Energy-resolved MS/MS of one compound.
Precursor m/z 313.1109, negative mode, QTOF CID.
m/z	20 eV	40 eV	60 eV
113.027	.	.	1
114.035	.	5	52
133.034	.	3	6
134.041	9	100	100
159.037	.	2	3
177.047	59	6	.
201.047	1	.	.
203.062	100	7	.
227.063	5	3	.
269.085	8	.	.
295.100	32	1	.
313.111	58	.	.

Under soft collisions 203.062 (C11H8FN2O-) leads; under hard collisions 134.041 (C8H5FN-) leads.
Precursor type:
[M-H]-
MolecularFormula:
C16H15FN4O2
Proposed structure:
O=C(NC1CC(O)C1n1cccn1)c1cc2c(F)cccc2[nH]1
